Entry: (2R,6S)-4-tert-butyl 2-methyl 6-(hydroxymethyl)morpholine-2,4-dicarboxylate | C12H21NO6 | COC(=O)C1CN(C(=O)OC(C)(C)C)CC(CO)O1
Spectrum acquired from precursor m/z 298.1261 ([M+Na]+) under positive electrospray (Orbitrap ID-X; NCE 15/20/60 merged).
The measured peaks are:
# above 30% of base peak
242.064
# 5-30%
192.961, 193.970, 198.074, 298.128
